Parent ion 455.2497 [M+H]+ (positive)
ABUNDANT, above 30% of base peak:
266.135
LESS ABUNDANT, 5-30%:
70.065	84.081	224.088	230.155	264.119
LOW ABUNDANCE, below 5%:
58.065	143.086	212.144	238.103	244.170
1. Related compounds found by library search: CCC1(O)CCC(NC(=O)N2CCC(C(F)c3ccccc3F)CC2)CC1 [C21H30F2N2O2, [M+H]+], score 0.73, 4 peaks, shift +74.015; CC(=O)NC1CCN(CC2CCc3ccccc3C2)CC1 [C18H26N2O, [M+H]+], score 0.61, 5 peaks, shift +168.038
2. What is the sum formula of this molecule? C30H31FN2O
3. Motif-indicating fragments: 84.081 = tetrahydropyridinium (piperidine type)
4. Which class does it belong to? Pyrroles / Substituted pyrroles
5. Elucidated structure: Fc1ccc(-n2cc(CCCCN3CCC4(CC3)OCc3ccccc34)c3ccccc32)cc1
6. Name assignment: Siramesine
7. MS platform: Orbitrap ID-X
8. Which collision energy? 45% (normalized)
